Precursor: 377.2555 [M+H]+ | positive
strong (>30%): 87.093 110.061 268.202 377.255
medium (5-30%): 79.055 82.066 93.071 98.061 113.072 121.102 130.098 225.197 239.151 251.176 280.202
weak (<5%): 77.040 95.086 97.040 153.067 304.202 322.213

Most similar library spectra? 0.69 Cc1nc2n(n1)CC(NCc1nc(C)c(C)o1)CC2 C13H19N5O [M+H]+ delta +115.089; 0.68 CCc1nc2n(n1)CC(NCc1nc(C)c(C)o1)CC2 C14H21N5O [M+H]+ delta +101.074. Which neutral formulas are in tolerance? C20H32N4O3 (+2.1 ppm), C19H37ClN2O3 (-2.8 ppm), C19H36O7 (+5.6 ppm), C17H36N4O3S (-6.9 ppm), C15H30F2N8O (-7.5 ppm); 24 CHNOPSFCl formulas within 10 ppm. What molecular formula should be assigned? C20H32N4O3. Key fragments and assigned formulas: 268.202 C14H26N3O2+; 225.197 C13H25N2O+; 130.098 C5H12N3O+; 121.102 C9H13+; 113.072 C5H9N2O+; 110.061 C6H8NO+; 87.093 C4H11N2+; 82.066 C5H8N+. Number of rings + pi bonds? 7. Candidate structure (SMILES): CCc1ncc(CNC(=O)N2CCN(C(=O)CCC3CCCCC3)CC2)o1. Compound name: 4-(3-cyclohexylpropanoyl)-N-[(2-ethyl-1,3-oxazol-5-yl)methyl]piperazine-1-carboxamide. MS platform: Bruker timsTOF Pro 2. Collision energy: 20/40/60 eV combined. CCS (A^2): 189.2.
